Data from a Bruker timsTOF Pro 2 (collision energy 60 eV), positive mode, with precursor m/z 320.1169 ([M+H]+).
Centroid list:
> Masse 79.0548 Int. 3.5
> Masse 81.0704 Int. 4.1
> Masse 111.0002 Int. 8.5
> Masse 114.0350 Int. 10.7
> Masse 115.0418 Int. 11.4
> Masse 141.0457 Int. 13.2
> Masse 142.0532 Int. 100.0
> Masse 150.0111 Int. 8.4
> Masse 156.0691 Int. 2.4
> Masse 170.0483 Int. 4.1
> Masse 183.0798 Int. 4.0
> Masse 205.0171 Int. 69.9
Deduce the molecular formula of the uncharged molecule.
C16H18ClN3O2
Which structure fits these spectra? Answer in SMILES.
C(=O)(NC1COC(C)(C)C1)c1ccn(-c2ccc(Cl)cc2)n1
What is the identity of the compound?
1-(4-chlorophenyl)-N-(5,5-dimethyloxolan-3-yl)-1H-pyrazole-3-carboxamide
